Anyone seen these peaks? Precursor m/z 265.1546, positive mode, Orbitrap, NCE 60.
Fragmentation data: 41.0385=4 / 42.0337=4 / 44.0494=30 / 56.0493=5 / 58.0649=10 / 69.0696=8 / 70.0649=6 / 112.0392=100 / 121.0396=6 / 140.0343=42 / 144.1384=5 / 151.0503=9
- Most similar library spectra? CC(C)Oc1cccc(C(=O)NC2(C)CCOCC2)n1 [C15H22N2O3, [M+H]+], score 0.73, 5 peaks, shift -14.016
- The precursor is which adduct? [M+H]+
- What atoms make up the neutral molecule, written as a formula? C14H20N2O3
- Compound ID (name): 2-[2-(propan-2-yl)-1,4-oxazepane-4-carbonyl]pyridin-3-ol
- In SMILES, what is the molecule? CC(C)C1CN(C(=O)c2ncccc2O)CCCO1
